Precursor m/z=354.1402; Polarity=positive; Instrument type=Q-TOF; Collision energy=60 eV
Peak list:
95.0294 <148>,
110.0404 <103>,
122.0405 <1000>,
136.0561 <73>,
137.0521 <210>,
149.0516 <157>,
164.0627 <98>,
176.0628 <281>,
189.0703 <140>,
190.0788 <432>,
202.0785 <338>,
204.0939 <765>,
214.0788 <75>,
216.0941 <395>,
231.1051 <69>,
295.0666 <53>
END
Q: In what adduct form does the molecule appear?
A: [M+H]+
Q: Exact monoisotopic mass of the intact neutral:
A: 353.1322
Q: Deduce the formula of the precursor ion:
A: C15H21FN5O2S+
Q: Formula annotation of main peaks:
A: 216.0941 C12H11FN3+; 204.0939 C11H11FN3+; 202.0785 C11H9FN3+; 190.0788 C10H9FN3+; 176.0628 C9H7FN3+
Q: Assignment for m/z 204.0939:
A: C11H11FN3+
Q: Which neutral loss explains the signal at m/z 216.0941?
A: C3H10N2O2S
Q: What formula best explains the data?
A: C15H20FN5O2S
Q: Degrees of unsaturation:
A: 8
Q: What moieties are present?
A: sulfonamide, benzene ring, aryl fluoride
Q: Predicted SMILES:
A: CCN(C)S(=O)(=O)NC1CCc2nnc(-c3ccc(F)cc3)n2C1
